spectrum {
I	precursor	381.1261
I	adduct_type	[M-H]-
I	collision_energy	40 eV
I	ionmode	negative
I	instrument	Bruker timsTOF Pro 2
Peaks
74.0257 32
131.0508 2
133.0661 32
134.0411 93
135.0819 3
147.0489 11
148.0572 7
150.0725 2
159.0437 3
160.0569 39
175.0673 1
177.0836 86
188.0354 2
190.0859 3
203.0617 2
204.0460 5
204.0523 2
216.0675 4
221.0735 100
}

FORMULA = C21H19FN2O4
SMILES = O=C(O)C(Cc1c[nH]c2cc(F)ccc12)NC(=O)C1CCOc2ccccc21
